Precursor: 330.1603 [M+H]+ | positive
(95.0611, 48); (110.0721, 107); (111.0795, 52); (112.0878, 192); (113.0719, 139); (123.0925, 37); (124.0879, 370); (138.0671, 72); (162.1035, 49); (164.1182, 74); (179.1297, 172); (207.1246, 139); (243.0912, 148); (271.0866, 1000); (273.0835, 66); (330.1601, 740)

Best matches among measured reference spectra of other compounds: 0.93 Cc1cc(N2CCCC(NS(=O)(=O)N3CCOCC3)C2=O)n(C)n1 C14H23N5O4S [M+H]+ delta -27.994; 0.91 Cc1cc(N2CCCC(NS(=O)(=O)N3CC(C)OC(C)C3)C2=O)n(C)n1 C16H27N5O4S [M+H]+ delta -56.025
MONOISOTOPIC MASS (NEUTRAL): 329.1522
What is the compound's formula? C13H23N5O3S
Assign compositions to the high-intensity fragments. 271.0866 C10H15N4O3S+, 243.0912 C9H15N4O2S+, 179.1297 C9H15N4+, 124.0879 C6H10N3+, 112.0878 C5H10N3+
IHD? 5
Annotated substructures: lactam; sulfonamide; pyrazole
Canonical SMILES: CCN(C)S(=O)(=O)NC1CCCN(c2cc(C)nn2C)C1=O
Instrument: Bruker timsTOF Pro 2
Collision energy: stepped 20/40/60 eV
Collision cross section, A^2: 174.2
